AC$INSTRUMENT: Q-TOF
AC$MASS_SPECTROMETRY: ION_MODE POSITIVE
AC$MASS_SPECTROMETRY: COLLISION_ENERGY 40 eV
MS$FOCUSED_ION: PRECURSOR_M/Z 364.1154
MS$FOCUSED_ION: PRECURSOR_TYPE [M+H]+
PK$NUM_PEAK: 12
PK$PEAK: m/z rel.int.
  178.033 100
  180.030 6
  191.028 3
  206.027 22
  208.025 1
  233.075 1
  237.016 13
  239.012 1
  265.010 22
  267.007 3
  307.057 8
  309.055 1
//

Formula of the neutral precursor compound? C17H21N3O2S2
Assigned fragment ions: 307.057 C14H15N2O2S2+, 265.010 C11H9N2O2S2+, 237.016 C10H9N2OS2+
Resolved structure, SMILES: C=CCNC(=O)CSc1nc2sc3c(c2c(=O)n1CCC)CCC3
